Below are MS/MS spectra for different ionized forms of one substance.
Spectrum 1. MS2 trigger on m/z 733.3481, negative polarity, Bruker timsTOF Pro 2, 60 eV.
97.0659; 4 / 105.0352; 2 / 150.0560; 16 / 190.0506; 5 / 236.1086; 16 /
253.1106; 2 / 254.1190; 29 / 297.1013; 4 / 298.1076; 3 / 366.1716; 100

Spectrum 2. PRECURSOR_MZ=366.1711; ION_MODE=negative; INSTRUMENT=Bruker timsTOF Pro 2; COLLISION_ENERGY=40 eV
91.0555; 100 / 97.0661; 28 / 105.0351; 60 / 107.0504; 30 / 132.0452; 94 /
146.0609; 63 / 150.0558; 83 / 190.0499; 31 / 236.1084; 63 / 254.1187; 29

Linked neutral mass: 367.1777 from 733.3481 as [2M-H]-; 367.1784 from 366.1711 as [M-H]-
What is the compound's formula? C22H25NO4
Can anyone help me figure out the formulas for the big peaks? from the [M-H]- precursor, 236.1084 C16H14NO-, 150.0558 C8H8NO2-, 146.0609 C9H8NO-, 132.0452 C8H6NO-, 91.0555 C7H7-
What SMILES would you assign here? O=C(O)c1cccc(CCNC(=O)C(OC2CCCC2)c2ccccc2)c1
